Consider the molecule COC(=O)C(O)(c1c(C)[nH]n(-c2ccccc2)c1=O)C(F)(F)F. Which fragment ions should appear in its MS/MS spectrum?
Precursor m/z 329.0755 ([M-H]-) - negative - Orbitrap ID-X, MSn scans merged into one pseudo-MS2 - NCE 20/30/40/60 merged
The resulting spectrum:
52.019 → 15
64.006 → 15
65.998 → 7
68.995 → 100
80.014 → 15
91.042 → 9
92.050 → 7
102.035 → 11
131.061 → 15
133.040 → 13
141.045 → 16
155.061 → 12
172.063 → 23
173.071 → 48
199.050 → 25
219.056 → 89
231.076 → 9
259.071 → 73
269.053 → 92
297.048 → 19
